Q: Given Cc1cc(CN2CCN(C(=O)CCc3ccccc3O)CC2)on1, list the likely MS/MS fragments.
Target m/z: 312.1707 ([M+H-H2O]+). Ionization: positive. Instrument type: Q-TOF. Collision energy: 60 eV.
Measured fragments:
INTENSE (>30%): 96.045 [C5H6NO+], 103.055 [C8H7+], 105.070 [C8H9+], 107.049 [C7H7O+], 131.050 [C9H7O+], 146.060 [C9H8NO+], 160.076 [C10H10NO+], 162.092 [C10H12NO+]. MODERATE (5-30%): 77.039 [C6H5+], 174.093 [C11H12NO+], 188.107 [C12H14NO+], 215.118 [C13H15N2O+].
CCS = 175.7
